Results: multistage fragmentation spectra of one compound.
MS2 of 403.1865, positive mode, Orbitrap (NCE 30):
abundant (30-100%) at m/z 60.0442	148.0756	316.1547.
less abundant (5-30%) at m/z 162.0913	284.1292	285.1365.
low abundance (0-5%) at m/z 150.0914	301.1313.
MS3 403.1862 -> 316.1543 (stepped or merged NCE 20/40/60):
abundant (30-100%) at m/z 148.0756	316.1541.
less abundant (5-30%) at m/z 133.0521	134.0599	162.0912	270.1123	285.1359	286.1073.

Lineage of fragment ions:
C21H27N2O6+ -(C3H5NO2)-> C18H22NO4+
1. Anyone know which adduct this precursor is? [M+H]+
2. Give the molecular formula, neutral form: C21H26N2O6
3. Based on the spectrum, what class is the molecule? Stilbenes
4. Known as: Ombrabulin
5. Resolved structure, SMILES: COc1ccc(C=Cc2cc(OC)c(OC)c(OC)c2)cc1NC(=O)C(N)CO
